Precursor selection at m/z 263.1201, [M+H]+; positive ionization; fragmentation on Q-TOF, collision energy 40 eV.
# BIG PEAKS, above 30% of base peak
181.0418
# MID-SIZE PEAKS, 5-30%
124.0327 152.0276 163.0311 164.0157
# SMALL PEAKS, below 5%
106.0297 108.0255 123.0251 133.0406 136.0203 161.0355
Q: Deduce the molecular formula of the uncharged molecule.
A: C14H15FN2O2
Q: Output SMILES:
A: O=c1c2c(F)ccc(O)c2cnn1C1CCCCC1
